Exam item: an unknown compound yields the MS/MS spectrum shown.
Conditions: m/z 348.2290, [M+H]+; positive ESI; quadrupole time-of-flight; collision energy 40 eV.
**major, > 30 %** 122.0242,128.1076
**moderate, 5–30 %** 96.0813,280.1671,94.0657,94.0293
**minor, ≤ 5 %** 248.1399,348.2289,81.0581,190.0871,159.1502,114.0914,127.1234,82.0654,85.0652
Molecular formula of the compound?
C19H29N3O3
Which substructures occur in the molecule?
amide, methoxy, tertiary amine, pyridine, pyrrolidine
Structure, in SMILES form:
COC1CC(CN(C)C(=O)c2ccc(OC3CCCC3)nc2)N(C)C1
